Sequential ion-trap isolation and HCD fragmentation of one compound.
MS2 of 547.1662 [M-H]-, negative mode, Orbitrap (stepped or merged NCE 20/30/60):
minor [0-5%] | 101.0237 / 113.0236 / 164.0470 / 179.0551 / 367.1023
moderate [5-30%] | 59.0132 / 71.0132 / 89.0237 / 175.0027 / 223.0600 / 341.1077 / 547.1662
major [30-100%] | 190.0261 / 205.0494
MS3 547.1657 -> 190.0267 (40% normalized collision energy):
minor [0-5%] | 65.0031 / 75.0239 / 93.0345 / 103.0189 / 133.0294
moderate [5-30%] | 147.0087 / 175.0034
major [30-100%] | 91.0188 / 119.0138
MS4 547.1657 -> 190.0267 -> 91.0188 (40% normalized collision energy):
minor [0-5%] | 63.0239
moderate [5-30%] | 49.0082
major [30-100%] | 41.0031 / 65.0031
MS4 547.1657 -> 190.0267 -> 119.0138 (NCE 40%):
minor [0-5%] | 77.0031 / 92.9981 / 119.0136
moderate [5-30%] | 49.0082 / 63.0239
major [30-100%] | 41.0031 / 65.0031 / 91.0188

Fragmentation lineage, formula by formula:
C23H31O15- -(C13H25O11)-> C10H6O4- -(C4H3O3)-> C6H3O-
C23H31O15- -(C13H25O11)-> C10H6O4- -(C3H3O2)-> C7H3O2-
Formula: C23H32O15
Class: Phenylpropanoids and polyketides > Cinnamic acids and derivatives > Hydroxycinnamic acids and derivatives
Smiles: C1(CO)OC(OC2(CO)OC(CO)C(O)C2OC(=O)C=Cc2cc(OC)c(O)c(OC)c2)C(O)C(O)C1O
Name: Sibiricose A6
